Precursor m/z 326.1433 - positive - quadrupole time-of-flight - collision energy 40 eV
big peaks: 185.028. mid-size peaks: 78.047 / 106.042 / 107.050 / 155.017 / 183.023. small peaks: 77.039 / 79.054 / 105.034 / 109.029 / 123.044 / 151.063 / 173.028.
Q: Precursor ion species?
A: [M+H]+
Q: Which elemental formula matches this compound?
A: C16H23NO4S
Q: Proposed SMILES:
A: CS(=O)(=O)c1ccc(OCC(=O)NC2CCCCCC2)cc1
